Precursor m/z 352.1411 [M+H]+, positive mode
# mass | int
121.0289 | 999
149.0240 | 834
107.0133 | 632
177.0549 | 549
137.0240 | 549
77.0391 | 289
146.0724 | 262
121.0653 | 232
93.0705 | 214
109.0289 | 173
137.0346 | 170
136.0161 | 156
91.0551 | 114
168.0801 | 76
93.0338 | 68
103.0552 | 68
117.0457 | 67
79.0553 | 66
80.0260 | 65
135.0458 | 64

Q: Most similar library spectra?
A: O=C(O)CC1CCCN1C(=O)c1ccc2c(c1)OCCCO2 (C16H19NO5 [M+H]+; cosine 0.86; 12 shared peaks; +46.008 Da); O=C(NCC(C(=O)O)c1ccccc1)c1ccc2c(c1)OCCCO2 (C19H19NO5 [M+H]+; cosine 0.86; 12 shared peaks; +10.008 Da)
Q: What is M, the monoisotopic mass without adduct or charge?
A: 351.1331
Q: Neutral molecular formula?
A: C18H17N5O3
Q: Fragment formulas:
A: 177.0549 C10H9O3+, 149.0240 C8H5O3+, 137.0240 C7H5O3+, 121.0289 C7H5O2+, 107.0133 C6H3O2+
Q: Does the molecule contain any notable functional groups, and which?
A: amide; benzene ring
Q: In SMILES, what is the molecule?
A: Cc1c(NC(=O)c2ccc3c(c2)OCCCO3)cccc1-n1cnnn1
Q: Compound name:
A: N-[2-methyl-3-(1H-1,2,3,4-tetrazol-1-yl)phenyl]-3,4-dihydro-2H-1,5-benzodioxepine-7-carboxamide
Q: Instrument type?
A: Bruker timsTOF Pro 2
Q: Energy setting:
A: 60 eV
Q: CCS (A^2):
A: 195.2
